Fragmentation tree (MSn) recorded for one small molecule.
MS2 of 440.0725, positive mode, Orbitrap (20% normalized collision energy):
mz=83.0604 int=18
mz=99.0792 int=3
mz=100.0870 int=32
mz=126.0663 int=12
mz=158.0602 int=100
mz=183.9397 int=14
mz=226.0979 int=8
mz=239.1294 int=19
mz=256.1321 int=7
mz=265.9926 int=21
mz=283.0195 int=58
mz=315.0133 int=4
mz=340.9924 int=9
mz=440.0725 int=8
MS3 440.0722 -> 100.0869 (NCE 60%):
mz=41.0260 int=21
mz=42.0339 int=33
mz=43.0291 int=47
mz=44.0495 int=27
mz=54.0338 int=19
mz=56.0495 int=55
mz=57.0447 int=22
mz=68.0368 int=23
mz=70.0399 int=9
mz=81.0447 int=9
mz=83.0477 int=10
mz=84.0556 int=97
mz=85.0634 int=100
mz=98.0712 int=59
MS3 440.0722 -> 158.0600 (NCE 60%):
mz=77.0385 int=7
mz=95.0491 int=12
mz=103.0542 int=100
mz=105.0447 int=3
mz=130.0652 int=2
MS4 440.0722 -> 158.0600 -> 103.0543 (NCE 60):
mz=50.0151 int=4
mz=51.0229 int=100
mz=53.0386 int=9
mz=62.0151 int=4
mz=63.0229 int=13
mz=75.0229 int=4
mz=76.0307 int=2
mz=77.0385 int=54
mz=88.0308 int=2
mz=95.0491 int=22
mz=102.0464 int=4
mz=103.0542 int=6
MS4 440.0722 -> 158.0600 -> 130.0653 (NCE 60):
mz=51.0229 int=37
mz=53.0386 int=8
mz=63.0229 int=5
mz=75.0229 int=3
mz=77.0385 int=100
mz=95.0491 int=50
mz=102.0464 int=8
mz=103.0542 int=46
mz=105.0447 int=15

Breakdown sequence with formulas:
C20H19BrN5O2+ -(C16H9BrN2O2)-> C4H10N3+
{"adduct": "[M+H]+", "formula": "C20H18BrN5O2", "name": "5-BROMO-N-METHYL-N-{2-[5-(5-METHYL-1H-INDOL-2-YL)-1,2,4-OXADIAZOL-3-YL]ETHYL}PYRIDINE-3-CARBOXAMIDE", "smiles": "c1ncc(Br)cc1C(=O)N(C)CCc1noc(-c2cc3cc(C)ccc3[nH]2)n1"}
